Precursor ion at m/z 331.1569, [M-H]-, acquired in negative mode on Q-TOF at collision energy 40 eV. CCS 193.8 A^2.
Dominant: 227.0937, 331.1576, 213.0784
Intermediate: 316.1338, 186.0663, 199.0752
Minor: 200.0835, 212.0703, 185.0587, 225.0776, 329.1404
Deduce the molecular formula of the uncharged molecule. C20H20N4O
Structure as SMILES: C1Cc2ccccc2CN1c1ccc(-c2nc(CC)cc(=O)[nH]2)cn1
